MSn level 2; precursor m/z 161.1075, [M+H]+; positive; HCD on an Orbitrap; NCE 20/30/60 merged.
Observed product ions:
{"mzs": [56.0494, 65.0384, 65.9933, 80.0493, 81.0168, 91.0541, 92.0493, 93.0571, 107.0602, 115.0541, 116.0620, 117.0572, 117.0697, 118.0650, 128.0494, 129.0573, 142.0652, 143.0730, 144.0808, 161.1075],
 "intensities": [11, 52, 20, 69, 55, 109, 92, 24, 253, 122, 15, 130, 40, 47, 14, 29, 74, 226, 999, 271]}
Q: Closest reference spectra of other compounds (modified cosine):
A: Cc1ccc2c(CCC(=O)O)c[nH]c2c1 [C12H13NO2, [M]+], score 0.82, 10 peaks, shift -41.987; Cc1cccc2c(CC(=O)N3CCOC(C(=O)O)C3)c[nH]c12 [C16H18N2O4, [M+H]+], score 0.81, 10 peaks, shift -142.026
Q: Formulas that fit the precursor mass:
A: C10H12N2 (+1.1 ppm)
Q: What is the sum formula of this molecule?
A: C10H12N2
Q: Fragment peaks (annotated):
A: 144.0808 C10H10N+; 143.0730 C10H9N+; 117.0572 C8H7N+; 115.0541 C9H7+; 107.0602 C6H7N2+
Q: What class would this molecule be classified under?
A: Organic nitrogen compounds > Organonitrogen compounds > Amines
Q: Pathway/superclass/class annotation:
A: Alkaloids > Nicotinic acid alkaloids > Pyridine alkaloids
Q: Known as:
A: Anatabine
Q: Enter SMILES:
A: C1=CCC(c2cccnc2)NC1
Q: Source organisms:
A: Nicotiana tabacum, Nicotiana alata, Nicotiana wigandioides, among others
